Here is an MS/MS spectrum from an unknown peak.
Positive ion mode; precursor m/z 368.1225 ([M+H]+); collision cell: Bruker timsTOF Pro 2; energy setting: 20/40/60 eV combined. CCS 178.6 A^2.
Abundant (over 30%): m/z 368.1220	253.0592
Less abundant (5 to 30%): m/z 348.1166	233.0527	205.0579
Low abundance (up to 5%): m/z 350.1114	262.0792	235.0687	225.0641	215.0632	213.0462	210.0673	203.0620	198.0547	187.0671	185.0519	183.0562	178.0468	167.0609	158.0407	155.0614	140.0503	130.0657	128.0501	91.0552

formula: C17H16F3N3O3
groups: carboxylic acid; amide; benzene ring; pyrrolidine; pyrazole; trifluoromethyl
smiles: Cc1ccccc1-n1ncc(C(=O)N2CCC(C(=O)O)C2)c1C(F)(F)F
